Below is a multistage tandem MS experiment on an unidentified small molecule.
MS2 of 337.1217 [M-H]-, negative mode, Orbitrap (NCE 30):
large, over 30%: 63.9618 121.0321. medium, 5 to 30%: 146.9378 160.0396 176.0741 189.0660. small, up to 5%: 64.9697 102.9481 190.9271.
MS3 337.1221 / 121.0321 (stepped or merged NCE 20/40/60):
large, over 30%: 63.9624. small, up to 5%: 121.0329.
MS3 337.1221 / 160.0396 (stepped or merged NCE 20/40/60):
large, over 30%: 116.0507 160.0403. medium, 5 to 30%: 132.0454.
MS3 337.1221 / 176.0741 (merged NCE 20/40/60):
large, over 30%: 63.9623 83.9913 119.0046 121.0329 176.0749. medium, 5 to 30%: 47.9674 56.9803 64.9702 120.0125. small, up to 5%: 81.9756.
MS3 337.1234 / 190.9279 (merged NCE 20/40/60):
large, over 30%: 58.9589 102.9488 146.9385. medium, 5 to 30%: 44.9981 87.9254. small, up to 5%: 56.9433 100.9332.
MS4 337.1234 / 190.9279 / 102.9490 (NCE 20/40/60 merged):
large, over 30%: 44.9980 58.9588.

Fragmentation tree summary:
C16H21N2O4S-, minus C12H12N2O2 gives C4H9O2S-
C16H21N2O4S-, minus C7H15NO2S gives C9H6NO2-
C16H21N2O4S-, minus C9H7NO2 gives C7H14NO2S-
FORMULA	C16H22N2O4S
SMILES	CC(C)CS(=O)(=O)C1CN(C(=O)CNC(=O)c2ccccc2)C1
